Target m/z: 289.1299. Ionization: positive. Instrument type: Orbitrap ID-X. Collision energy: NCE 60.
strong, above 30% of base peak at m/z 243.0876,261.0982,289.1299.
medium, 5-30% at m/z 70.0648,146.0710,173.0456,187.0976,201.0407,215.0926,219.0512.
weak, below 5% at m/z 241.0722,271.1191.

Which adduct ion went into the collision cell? [M+H]+
Formula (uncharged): C14H16N4O3
Which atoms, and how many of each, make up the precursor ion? C14H17N4O3+
Can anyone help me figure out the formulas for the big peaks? 261.0982 C12H13N4O3+, 243.0876 C12H11N4O2+, 219.0512 C9H7N4O3+, 187.0976 C10H11N4+, 173.0456 C8H5N4O+
Molecule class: Organoheterocyclic compounds > Pyridopyrimidines
What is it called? piromidic acid
Can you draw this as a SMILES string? CCn1cc(C(=O)O)c(=O)c2cnc(N3CCCC3)nc21
